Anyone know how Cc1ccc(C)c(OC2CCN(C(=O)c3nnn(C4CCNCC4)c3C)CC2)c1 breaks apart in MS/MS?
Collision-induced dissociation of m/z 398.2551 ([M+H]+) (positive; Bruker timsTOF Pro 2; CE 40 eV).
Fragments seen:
high [> 30 %]: 82.0665 [C5H8N+] / 84.0820 [C5H10N+] / 135.0823 [C9H11O+] / 136.0768 / 161.0969 [C11H13O+] / 165.1030 / 204.1030 [C12H14NO2+]
mid [5–30 %]: 105.0710 [C8H9+]
